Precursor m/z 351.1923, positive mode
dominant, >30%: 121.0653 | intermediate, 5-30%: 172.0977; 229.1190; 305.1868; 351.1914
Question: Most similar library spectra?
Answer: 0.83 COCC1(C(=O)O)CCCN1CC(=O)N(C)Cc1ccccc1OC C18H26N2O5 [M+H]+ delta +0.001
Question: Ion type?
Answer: [M+H]+
Question: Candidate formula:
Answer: C18H26N2O5
Question: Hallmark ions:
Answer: 121.0653 = methoxybenzyl
Question: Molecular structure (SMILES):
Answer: COCC1(C(=O)O)CCCN1CC(=O)N(C)Cc1ccc(OC)cc1
Question: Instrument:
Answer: Bruker timsTOF Pro 2
Question: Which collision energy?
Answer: 20 eV
Question: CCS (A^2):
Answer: 180.8
